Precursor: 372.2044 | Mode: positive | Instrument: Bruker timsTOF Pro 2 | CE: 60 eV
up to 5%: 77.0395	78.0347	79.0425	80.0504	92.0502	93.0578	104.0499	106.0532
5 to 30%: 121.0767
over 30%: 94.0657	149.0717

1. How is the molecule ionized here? [M+H]+
2. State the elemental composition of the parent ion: C19H26N5O3+
3. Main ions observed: 149.0717 C8H9N2O+, 121.0767 C7H9N2+, 94.0657 C6H8N+
4. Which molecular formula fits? C19H25N5O3
5. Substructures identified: amide, aniline nitrogen, pyridine, piperidine
6. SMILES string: CN(C)c1ccc(C(=O)N2CCCCC2c2nnc(C3CCCO3)o2)cn1
7. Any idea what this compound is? N,N-dimethyl-5-(2-{5-[(2R)-oxolan-2-yl]-1,3,4-oxadiazol-2-yl}piperidine-1-carbonyl)pyridin-2-amine
